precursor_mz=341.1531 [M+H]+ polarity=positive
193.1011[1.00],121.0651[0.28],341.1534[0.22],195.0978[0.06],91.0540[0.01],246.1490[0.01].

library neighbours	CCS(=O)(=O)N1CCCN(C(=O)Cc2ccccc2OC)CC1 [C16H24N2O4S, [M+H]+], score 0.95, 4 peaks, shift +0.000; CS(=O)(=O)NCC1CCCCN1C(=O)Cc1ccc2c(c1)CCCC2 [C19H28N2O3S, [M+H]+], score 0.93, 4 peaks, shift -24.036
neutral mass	340.1457
formula	C16H24N2O4S
smiles	COc1ccccc1CC(=O)N1CCCCC1CNS(C)(=O)=O
name	N-({1-[2-(2-methoxyphenyl)acetyl]piperidin-2-yl}methyl)methanesulfonamide
instrument	Bruker timsTOF Pro 2
collision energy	20 eV
ccs	174.1
